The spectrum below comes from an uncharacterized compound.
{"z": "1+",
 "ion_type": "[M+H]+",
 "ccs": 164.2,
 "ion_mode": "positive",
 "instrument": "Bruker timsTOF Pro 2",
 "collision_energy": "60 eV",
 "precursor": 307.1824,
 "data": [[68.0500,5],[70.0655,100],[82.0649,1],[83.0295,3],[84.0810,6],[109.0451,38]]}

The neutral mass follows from [M+H]+ as 307.1824 - 1.0073 = 306.1751 Da.
Mass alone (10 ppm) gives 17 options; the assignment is C17H23FN2O2, error +2.5 ppm, RDBE 7.
Product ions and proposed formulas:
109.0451 C7H6F+, loss of C10H18N2O2; fluorobenzyl
84.0810 C5H10N+, loss of C12H14FNO2; tetrahydropyridinium (piperidine type)
70.0655 C4H8N+, loss of C13H16FNO2; pyrrolinium (proline/pyrrolidine immonium)
68.0500 C4H6N+, loss of C13H18FNO2
Explained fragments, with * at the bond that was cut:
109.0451 *Cc1ccccc1F
84.0810 *C1CCN(*)CC1
70.0655 *C1CCCN1
68.0500 *C1CCCN1
The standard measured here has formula C17H23FN2O2 and structure C1CN(C(=O)C2CCCN2)CCC1OCc1ccccc1F.
